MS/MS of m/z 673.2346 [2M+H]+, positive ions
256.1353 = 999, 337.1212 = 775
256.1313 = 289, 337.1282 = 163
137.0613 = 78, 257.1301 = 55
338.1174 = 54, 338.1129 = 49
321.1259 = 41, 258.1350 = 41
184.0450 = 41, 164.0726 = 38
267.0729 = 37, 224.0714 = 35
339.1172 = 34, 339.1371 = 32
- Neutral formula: C16H20N2O4S
- Rings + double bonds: 8
- Best-matching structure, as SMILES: Cc1oc(C)c(C(=O)NCc2ccc(CS(N)(=O)=O)cc2)c1C
- Instrument: Bruker timsTOF Pro 2
- Energy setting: 40 eV
- Collision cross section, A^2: 247.7
